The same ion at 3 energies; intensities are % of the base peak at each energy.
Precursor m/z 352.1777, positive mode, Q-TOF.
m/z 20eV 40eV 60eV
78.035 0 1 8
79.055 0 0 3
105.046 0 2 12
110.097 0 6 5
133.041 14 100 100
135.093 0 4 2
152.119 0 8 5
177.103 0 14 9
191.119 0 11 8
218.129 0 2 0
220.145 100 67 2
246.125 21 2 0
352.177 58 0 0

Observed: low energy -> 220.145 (C12H18N3O+) base peak; high energy -> 133.041 (C7H5N2O+) base peak.
ADDUCT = [M+H]+
FRAGMENTS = 246.125 C13H16N3O2+; 220.145 C12H18N3O+; 191.119 C11H15N2O+; 177.103 C10H13N2O+; 133.041 C7H5N2O+; 105.046 C6H5N2+
FORMULA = C19H21N5O2
SMILES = Cc1[nH]c(C#N)cc1C(=O)N1CC2CCCC2(c2nnc(C3CC3)o2)C1
